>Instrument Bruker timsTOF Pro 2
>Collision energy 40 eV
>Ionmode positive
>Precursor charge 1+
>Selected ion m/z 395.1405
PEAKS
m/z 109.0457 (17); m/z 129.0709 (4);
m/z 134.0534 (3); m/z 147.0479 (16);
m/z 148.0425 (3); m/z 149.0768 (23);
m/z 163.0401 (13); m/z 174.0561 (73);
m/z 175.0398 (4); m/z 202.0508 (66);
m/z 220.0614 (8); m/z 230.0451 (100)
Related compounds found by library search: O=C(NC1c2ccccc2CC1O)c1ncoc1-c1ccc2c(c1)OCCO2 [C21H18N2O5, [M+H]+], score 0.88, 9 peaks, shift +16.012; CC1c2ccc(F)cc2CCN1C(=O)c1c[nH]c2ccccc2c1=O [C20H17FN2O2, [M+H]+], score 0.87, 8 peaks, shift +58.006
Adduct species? [M+H]+
Molecular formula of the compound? C22H19FN2O4
Give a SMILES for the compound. O=C(NC1CC(c2ccccc2F)C1)c1ncoc1-c1ccc2c(c1)OCCO2
Name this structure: 5-(2,3-dihydro-1,4-benzodioxin-6-yl)-N-[(1r,3r)-3-(2-fluorophenyl)cyclobutyl]-1,3-oxazole-4-carboxamide
